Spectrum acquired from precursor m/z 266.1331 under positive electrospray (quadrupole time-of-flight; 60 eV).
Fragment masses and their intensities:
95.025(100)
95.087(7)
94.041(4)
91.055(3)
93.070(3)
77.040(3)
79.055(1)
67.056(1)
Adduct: [M+H]+
Formula: C13H19N3OS
Smiles: O=C(c1cc[nH]n1)N1CCSC2(CCCCC2)C1
Name: 4-(1H-pyrazole-3-carbonyl)-1-thia-4-azaspiro[5.5]undecane
